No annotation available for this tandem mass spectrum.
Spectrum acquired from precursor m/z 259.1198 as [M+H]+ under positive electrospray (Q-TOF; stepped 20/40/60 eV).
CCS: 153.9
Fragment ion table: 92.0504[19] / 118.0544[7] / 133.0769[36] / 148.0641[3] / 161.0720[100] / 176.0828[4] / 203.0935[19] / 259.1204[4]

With [M+H]+ as the ion type, we get M = 259.1198 - 1.0073 = 258.1125.
17 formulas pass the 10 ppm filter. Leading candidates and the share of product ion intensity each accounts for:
C10H15FN4O3 -1.1 ppm, 34%
C11H19N2O3P -3.1 ppm, 31%
C13H14N4O2 +3.3 ppm, 86%
C8H15ClN8 +6.6 ppm, 29%
C10H18N4O2S -9.8 ppm, 31%
The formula C13H14N4O2 best accounts for the observed fragments, at +3.3 ppm and RDBE 9.
Sub-formulas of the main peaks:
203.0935 C10H11N4O+, loss of C3H4O
161.0720 C9H9N2O+, loss of C4H6N2O
148.0641 C8H8N2O+, loss of C5H7N2O
133.0769 C8H9N2+, loss of C5H6N2O2
118.0544 C7H6N2+, loss of C6H9N2O2
Record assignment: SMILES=CCc1nc(Cn2c(=O)n(C)c3ccccc32)no1; formula=C13H14N4O2
